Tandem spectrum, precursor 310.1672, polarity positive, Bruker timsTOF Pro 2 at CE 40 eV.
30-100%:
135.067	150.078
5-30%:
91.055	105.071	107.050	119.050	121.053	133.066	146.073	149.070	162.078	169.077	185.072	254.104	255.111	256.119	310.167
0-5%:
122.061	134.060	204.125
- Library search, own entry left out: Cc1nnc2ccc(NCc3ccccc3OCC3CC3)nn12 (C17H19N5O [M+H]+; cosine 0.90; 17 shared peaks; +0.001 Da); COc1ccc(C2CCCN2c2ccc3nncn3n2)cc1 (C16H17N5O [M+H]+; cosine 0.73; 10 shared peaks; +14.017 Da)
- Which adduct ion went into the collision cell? [M+H]+
- Candidate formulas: C14H20FN5O2 (-0.6 ppm), C17H19N5O (+3.1 ppm), C13H24FNO6 (+3.7 ppm), C14H25F2NO2S (+8.1 ppm); 20 CHNOPSFCl formulas within 10 ppm
- Predicted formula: C17H19N5O
- Formula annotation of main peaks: 162.078 C7H8N5+; 150.078 C6H8N5+; 135.067 C6H7N4+; 121.053 C5H5N4+; 107.050 C7H7O+
- Structure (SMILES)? Cc1nc2ccc(NCc3ccccc3OCC3CC3)nn2n1
- Give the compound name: N-{[2-(cyclopropylmethoxy)phenyl]methyl}-2-methyl-[1,2,4]triazolo[1,5-b]pyridazin-6-amine
